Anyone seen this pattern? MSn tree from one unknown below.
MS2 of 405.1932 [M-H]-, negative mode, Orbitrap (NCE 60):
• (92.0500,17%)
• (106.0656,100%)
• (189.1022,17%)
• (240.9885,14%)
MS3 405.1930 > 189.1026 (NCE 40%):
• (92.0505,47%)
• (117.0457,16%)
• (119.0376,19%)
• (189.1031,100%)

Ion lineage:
C23H25N4O3- -(C12H12N2O2)-> C11H13N2O-
1. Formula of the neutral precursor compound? C23H26N4O3
2. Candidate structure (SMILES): O=C(Nc1ccc(C(=O)N2CCCC2)cc1)C(=O)N1CCN(c2ccccc2)CC1
